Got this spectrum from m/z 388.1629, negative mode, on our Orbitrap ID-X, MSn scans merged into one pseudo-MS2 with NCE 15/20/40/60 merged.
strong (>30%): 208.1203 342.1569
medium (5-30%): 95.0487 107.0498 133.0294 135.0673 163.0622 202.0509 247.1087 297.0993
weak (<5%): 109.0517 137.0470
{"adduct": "[M+HCOO]-", "neutral_mass": "343.1644", "precursor_ion": "C18H22N5O5-", "fragments": "342.1569 C17H20N5O3-, 297.0993 C15H13N4O3-, 208.1203 C9H14N5O-, 202.0509 C11H8NO3-, 107.0498 C7H7O-", "neutral_losses": "CH2O2 (formic acid from the adduct) to 342.1569", "formula": "C17H21N5O3", "rdbe": "10", "groups": "amide, phenol, benzene ring", "smiles": "Cc1nnc2n1CC(C(=O)N(C)C)N(C(=O)Cc1cccc(O)c1)C2"}
